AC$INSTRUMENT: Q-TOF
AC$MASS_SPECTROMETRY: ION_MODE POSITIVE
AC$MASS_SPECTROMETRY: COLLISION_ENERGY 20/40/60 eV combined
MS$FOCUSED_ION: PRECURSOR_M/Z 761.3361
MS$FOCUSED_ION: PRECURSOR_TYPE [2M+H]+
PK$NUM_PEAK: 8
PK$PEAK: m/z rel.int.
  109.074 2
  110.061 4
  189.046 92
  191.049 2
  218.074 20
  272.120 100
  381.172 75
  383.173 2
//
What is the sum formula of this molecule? C21H21FN4O2. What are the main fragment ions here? 381.172 C21H22FN4O2+; 272.120 C15H15FN3O+. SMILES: Cc1cccnc1OC1CCN(C(=O)c2ccn(-c3ccccc3F)n2)CC1. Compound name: 2-({1-[1-(2-fluorophenyl)-1H-pyrazole-3-carbonyl]piperidin-4-yl}oxy)-3-methylpyridine.
